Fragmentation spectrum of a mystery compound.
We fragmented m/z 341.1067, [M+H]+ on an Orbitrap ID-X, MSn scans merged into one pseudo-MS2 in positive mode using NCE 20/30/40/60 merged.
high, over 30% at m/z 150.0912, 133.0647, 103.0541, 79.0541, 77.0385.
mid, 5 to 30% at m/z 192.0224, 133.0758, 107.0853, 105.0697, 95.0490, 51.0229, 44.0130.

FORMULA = C17H16N4O2S
SMILES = CCc1ccc(C(=O)NC(=S)Nc2ccc3[nH]c(=O)[nH]c3c2)cc1
